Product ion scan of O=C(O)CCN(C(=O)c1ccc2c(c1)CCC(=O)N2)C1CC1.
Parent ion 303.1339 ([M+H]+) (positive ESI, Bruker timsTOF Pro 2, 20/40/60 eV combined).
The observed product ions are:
91.0550 75 C7H7+
104.0501 45 C7H6N+
117.0578 56 C8H7N+
118.0658 180 C8H8N+
146.0605 108 C9H8NO+
174.0557 999 C10H8NO2+
